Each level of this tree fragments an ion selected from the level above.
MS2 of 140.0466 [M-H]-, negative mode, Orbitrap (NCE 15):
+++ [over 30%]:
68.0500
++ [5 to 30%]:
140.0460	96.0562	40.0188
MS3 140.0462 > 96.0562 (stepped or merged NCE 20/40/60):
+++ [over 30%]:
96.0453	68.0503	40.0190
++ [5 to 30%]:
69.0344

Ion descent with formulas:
C5H6N3O2- -(CO2)-> C4H6N3-
Formula: C5H7N3O2
Smiles: CCn1nncc1C(=O)O
Name: 1-ETHYL-1H-1,2,3-TRIAZOLE-5-CARBOXYLIC ACID
